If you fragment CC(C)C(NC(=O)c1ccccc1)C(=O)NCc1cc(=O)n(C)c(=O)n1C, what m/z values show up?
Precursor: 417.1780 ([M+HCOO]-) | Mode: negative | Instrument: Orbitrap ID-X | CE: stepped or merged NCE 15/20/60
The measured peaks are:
41.998 | 136; 82.030 | 94; 111.057 | 42; 116.051 | 26; 120.046 | 32; 139.052 | 360; 141.067 | 29; 153.067 | 26; 160.041 | 38; 202.088 | 29; 371.172 | 999
